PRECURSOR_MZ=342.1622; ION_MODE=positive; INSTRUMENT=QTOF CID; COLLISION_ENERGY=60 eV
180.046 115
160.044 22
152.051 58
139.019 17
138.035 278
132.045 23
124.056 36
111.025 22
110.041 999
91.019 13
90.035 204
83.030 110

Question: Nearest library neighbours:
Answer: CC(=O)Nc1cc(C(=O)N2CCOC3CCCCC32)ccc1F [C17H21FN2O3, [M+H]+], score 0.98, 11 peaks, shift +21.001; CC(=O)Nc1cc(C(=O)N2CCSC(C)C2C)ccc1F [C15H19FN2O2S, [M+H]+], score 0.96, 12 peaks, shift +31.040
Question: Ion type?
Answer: [M+H]+
Question: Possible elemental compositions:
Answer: C16H21F2N3O3 (-0.5 ppm), C19H20FN3O2 (+2.8 ppm), C11H25ClFN7S (-4.5 ppm), C17H28NO2PS (-8.5 ppm), C12H25F2N5S2 (+8.7 ppm); 44 CHNOPSFCl formulas within 10 ppm
Question: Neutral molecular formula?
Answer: C19H20FN3O2
Question: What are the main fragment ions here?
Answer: 180.046 C9H7FNO2+; 152.051 C8H7FNO+; 138.035 C7H5FNO+; 124.056 C7H7FN+; 110.041 C6H5FN+
Question: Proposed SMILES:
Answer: CC(=O)Nc1cc(C(=O)N2CCC(Nc3ccccc3)C2)ccc1F
